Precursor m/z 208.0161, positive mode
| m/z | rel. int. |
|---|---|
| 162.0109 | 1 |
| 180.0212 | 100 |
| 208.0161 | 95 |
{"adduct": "[M+H]+", "neutral_mass": "207.0087", "formula": "C10H6ClNO2", "precursor_ion": "C10H7ClNO2+", "neutral_losses": "CO (carbon monoxide) to 180.0212", "groups": "carboxylic acid, benzene ring, pyridine, aryl chloride", "smiles": "O=C(O)c1nc2ccccc2cc1Cl", "instrument": "Orbitrap ID-X", "collision_energy": "20% (normalized)"}
